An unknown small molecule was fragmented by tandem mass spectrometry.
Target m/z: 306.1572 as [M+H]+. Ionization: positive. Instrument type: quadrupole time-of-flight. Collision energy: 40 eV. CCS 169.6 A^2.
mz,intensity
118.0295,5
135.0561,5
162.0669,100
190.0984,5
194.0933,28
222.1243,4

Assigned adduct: [M+H]+. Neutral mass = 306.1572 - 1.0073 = 305.1499 Da.
Tolerance 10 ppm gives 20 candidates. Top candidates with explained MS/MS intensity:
C11H20FN5O4 0.0 ppm, 100%
C14H19N5O3 +3.7 ppm, 100%
C19H19N3O -9.5 ppm, 78%
Equal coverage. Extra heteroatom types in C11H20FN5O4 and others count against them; C14H19N5O3 stands (+3.7 ppm, RDBE 8).
Breaking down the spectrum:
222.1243 C11H16N3O2+, loss of C3H4N2O
194.0933 C9H12N3O2+, loss of C5H8N2O
190.0984 C10H12N3O+, loss of C4H8N2O2
162.0669 C8H8N3O+, loss of C6H12N2O2
135.0561 C7H7N2O+, loss of C7H13N3O2
118.0295 C7H4NO+, loss of C7H16N4O2
Cleavage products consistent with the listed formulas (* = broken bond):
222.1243 *C1CC(OC)CN1c1cc(OCC)ncn1
190.0984 *C1CC(*)N(c2cc(OCC)ncn2)C1
The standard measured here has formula C14H19N5O3 and structure CCOc1cc(N2CC(OC)CC2c2nnc(C)o2)ncn1.
